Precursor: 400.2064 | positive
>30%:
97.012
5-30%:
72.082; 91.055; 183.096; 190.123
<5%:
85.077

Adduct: [M+H]+
Neutral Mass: 399.1980
Candidate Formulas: C22H29N3O2S (+2.7 ppm), C21H31ClFNO3 (+3.7 ppm), C16H32Cl2FN5O (+5.8 ppm), C24H30ClNO2 (+6.6 ppm), C16H34NO8P (-7.7 ppm); 78 CHNOPSFCl formulas within 10 ppm
Formula: C22H29N3O2S
Precursor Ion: C22H30N3O2S+
Fragments: 183.096 C9H15N2S+, 97.012 C5H5S+, 72.082 C4H10N+
Groups: amide, tertiary amine, benzene ring, piperazine, thiophene
Smiles: CC(C)C(NC(=O)Cc1ccccc1)C(=O)N1CCN(Cc2cccs2)CC1
Name: N-(3-methyl-1-oxo-1-{4-[(thiophen-2-yl)methyl]piperazin-1-yl}butan-2-yl)-2-phenylacetamide
Instrument: Bruker timsTOF Pro 2
Collision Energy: 40 eV
Ccs: 193.4
